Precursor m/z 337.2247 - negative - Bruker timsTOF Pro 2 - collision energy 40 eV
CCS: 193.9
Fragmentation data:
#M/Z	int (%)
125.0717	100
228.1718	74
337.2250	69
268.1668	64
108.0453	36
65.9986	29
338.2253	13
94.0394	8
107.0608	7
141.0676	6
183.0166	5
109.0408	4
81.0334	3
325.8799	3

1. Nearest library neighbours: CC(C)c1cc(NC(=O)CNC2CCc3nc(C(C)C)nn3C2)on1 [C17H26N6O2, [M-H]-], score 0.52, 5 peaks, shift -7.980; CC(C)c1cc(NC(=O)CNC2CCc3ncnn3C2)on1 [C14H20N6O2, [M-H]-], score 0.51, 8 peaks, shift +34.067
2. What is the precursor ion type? [M-H]-
3. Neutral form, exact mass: 338.2318
4. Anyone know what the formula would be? C17H30N4O3
5. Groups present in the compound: amide, alcohol, tertiary amine, piperazine
6. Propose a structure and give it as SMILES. CC(C)c1cc(NC(=O)CN2CCN(CC(C)O)C(CC)C2)on1
